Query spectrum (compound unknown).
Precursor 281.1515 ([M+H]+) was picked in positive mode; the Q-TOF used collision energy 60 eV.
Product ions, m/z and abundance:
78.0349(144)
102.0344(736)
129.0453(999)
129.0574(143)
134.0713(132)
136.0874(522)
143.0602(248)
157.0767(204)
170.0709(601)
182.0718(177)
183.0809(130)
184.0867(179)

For [M+H]+ the neutral molecule weighs 281.1515 - 1.0073 = 280.1442.
How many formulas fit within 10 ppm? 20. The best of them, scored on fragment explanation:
C12H17FN6O -2.0 ppm, 77%
C15H16N6 +2.1 ppm, 100%
C14H21ClN4 -4.5 ppm, 43%
C14H20N2O4 +6.8 ppm, 55%
C12H20N6S -10.0 ppm, 74%
Final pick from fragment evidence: C15H16N6, at +2.1 ppm, RDBE 11.
Main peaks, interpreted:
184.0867 C11H10N3+, loss of C4H7N3
183.0809 C11H9N3+, loss of C4H8N3
182.0718 C11H8N3+, loss of C4H9N3
170.0709 C10H8N3+, loss of C5H9N3
157.0767 C10H9N2+, loss of C5H8N4
143.0602 C9H7N2+, loss of C6H10N4
136.0874 C7H10N3+, loss of C8H7N3
134.0713 C7H8N3+, loss of C8H9N3
129.0453 C8H5N2+, loss of C7H12N4
Rough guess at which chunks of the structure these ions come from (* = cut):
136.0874 *C1CCc2nc(C)nn2C1
134.0713 *C1CCc2nc(C)nn2C1
129.0453 *c1cnc2ccccc2n1
All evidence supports C15H16N6 with the connectivity Cc1nc2n(n1)CC(Nc1cnc3ccccc3n1)CC2.
